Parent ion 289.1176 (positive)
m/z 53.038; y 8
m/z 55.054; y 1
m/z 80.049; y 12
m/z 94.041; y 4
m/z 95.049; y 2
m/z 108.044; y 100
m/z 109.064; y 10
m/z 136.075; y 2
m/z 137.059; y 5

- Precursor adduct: [M+H]+
- Formula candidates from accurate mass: C11H20F3O3P (+0.4 ppm), C16H17FN2S (+2.3 ppm), C15H16N2O4 (-2.4 ppm), C7H18ClFN6O3 (-3.4 ppm), C6H15F3N8S (+3.7 ppm); 16 CHNOPSFCl formulas within 5 ppm
- Formula: C15H16N2O4
- Molecular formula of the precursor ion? C15H17N2O4+
- Which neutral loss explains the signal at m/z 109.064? C8H8N2O3
- Structure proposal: COc1ccc(C(NC(=O)c2c[nH]cc2C)C(=O)O)cc1
- MS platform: Orbitrap ID-X
- Which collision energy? NCE 60%
